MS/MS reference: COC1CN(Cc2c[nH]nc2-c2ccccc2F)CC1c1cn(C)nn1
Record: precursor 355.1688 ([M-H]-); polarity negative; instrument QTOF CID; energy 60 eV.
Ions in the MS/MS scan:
91.0295  117 [C5H3N2-]
106.0534  212
137.0710  43 [C7H9N2O-]
146.0467  138
154.0531  797
162.0556  100
162.0593  37 [C9H7FN2-]
165.0518  63
168.0565  457 [C10H6N3-]
173.0513  501 [C10H6FN2-]
174.0628  221
175.0629  214
181.0645  325
186.0456  999 [C10H5FN3-]
Ion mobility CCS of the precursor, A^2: 179.0
